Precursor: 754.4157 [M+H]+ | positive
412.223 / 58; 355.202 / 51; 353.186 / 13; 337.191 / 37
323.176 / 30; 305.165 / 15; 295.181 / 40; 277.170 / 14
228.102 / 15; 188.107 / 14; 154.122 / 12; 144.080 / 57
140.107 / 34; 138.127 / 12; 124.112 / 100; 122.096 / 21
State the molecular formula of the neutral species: C43H55N5O7. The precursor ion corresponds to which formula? C43H56N5O7+. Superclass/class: Alkaloids and derivatives > Vinca alkaloids. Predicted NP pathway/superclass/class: Alkaloids / Tryptophan alkaloids / Aspidosperma-Iboga hybrid type (Vinca alkaloids). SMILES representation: CCC1(O)CC2CN(CCc3c([nH]c4ccccc34)C(C(=O)OC)(c3cc4c(cc3OC)N(C)C3C(O)(C(N)=O)C(O)C5(CC)C=CCN6CCC43C65)C2)C1. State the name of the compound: Desacetylvinblastine amide. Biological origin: Catharanthus roseus. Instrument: Orbitrap ID-X. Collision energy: NCE 45.
